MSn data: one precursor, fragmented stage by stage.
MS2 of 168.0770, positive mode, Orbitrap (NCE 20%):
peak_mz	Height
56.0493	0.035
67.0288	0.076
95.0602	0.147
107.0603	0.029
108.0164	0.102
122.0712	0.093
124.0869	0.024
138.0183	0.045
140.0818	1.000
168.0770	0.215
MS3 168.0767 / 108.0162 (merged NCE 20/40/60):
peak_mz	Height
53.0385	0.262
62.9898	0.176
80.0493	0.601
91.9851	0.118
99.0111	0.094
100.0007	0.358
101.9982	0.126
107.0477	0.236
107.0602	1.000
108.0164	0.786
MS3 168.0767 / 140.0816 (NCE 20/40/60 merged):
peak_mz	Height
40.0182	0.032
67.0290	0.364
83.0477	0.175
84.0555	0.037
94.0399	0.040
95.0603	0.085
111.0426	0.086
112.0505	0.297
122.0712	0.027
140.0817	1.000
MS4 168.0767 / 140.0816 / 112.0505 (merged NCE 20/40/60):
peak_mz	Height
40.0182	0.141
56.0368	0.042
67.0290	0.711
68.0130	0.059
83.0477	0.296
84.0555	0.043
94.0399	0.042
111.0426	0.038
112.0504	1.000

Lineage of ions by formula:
C7H10N3O2+, minus CO gives C6H10N3O+, minus C2H4 gives C4H6N3O+
adduct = [M+H]+
formula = C7H9N3O2
smiles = CCNc1cncc(C(=O)O)n1
name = 6-(ethylamino)pyrazine-2-carboxylic acid
